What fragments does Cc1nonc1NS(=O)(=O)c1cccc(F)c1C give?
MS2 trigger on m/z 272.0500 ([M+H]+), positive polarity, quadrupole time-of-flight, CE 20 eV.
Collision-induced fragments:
109.046;40%
137.048;2%
137.053;3%
173.007;100%
175.000;2%
215.028;11%
272.046;5%
CCS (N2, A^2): 153.3
